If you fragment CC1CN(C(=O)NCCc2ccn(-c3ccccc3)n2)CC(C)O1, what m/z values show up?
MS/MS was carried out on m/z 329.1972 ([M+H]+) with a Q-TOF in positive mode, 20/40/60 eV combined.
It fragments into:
strong (>30%): 214.0990 [C12H12N3O+] 171.0928 [C11H11N2+]
medium (5-30%): 329.1983 [C18H25N4O2+] 116.1080 [C6H14NO+]
weak (<5%): 144.0815 142.0872 [C7H12NO2+] 130.0661 118.0661 117.0634 98.0975 [C6H12N+] 91.0556 84.0456 [C4H6NO+]
